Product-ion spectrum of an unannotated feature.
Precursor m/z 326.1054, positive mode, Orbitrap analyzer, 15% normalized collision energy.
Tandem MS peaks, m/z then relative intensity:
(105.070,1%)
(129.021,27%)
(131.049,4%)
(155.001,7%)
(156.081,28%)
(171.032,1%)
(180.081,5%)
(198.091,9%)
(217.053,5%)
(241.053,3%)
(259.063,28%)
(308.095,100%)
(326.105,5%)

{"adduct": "[M+H]+", "formula": "C18H16ClN3O", "smiles": "O=C(CC(c1ccccc1)n1cccc1)Nc1ccc(Cl)cn1"}
